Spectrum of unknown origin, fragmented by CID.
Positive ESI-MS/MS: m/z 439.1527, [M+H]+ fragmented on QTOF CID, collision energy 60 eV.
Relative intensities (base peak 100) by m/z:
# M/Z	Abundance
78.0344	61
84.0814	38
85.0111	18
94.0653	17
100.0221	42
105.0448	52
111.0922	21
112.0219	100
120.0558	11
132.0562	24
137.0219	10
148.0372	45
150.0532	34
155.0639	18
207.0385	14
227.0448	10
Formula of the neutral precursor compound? C19H21F3N6OS
Proposed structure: CN(C)Cc1cnc(CN2CCC(c3nc(-c4ccccn4)no3)(C(F)(F)F)C2)s1
